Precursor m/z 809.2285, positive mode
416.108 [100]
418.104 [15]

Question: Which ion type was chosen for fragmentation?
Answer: [2M+Na]+
Question: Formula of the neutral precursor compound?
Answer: C18H23N3O3S2
Question: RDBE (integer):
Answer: 9
Question: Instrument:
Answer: Bruker timsTOF Pro 2
Question: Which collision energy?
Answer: 20/40/60 eV combined
Question: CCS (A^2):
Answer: 273.5
